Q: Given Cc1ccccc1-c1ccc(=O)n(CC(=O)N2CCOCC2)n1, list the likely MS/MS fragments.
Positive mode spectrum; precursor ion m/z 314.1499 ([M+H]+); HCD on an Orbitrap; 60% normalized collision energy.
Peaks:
88.0753 12 [C4H10NO+]
120.0804 10
129.0695 12
142.0648 15
144.0804 40
154.0647 13
156.0677 16 [C10H8N2+]
160.0753 16
170.0597 13 [C11H8NO+]
171.0914 100 [C11H11N2+]
184.0629 25 [C11H8N2O+]
199.0863 99 [C12H11N2O+]
